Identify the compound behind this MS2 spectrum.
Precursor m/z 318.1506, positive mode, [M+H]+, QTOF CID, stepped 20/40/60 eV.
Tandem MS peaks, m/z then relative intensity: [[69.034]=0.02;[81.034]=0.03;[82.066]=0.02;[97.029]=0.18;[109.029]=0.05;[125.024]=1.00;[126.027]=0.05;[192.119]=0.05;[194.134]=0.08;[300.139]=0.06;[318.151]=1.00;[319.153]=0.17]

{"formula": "C18H20FNO3", "smiles": "O=C(O)c1ccoc1CN1CCC(Cc2cccc(F)c2)CC1"}
